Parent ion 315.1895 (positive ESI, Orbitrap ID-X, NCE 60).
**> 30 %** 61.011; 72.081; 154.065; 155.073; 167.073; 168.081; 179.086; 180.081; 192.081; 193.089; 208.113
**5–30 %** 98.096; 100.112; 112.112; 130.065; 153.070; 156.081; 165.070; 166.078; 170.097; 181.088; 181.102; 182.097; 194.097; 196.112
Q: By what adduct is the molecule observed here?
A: [M+H]+
Q: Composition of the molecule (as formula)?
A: C19H26N2S
Q: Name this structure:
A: pergolide
Q: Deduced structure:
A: C(CC)N1CC(CSC)CC2c3cccc4[nH]cc(c34)CC21
